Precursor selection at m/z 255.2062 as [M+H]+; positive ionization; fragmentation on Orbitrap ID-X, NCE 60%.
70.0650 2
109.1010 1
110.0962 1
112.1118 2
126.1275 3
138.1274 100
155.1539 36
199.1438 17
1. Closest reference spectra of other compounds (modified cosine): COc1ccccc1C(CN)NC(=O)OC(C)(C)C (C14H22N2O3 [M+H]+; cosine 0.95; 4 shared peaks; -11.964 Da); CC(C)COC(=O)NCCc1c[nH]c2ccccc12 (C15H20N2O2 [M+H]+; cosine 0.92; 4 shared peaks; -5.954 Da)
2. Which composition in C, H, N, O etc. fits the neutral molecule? C14H26N2O2
3. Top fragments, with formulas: 199.1438 C10H19N2O2+; 155.1539 C9H19N2+; 138.1274 C9H16N+; 126.1275 C8H16N+
4. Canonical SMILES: CC(C)(C)OC(=O)N1CCC2(CCNCC2)CC1
